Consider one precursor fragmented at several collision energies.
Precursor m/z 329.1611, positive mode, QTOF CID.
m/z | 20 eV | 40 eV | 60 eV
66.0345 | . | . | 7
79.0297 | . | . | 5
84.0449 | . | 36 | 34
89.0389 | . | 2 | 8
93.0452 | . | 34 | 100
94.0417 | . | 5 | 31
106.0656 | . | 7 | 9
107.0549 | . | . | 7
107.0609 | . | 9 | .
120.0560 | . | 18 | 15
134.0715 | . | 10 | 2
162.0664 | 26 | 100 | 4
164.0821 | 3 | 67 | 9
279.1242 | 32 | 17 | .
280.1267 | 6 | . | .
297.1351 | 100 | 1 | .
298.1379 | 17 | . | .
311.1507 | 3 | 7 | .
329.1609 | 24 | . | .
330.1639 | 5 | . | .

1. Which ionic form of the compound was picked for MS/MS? [M+H]+
2. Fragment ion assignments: 297.1351 C16H17N4O2+, 279.1242 C16H15N4O+, 164.0821 C8H10N3O+, 162.0664 C8H8N3O+, 134.0715 C7H8N3+, 120.0560 C6H6N3+, 94.0417 C4H4N3+, 84.0449 C4H6NO+
3. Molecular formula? C17H20N4O3
4. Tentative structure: c1cnc(N2CCOCC2)nc1C(=O)Nc1cccc(COC)c1
